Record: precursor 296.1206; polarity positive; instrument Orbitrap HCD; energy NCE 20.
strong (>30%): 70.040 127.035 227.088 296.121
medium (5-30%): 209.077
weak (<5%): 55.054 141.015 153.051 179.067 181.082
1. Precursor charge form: [M+H]+
2. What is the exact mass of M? 295.1132
3. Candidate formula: C14H15F2N3O2
4. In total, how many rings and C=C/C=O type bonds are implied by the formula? 8
5. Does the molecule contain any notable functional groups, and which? alcohol, benzene ring, aryl fluoride
6. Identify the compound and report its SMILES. OCC1COC(Cn2cncn2)(c2ccc(F)cc2F)C1
